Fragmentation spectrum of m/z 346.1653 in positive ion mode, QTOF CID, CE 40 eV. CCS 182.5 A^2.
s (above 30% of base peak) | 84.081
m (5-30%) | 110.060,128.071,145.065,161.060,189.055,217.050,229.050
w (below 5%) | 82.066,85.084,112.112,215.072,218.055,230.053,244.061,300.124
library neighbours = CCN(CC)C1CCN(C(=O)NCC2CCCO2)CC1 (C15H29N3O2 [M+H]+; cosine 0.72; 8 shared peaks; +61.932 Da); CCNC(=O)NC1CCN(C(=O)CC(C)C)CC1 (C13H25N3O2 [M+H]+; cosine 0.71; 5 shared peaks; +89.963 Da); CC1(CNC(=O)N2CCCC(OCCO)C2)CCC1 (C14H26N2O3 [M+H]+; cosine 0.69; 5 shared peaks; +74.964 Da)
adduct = [M+H]+
formula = C19H23NO5
diagnostic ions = 84.081 = tetrahydropyridinium (piperidine type)
name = 4-[2-(3-ethoxypiperidin-1-yl)-2-oxoethyl]-7-methoxy-2H-chromen-2-one
smiles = CCOC1CCCN(C(=O)Cc2cc(=O)oc3cc(OC)ccc23)C1
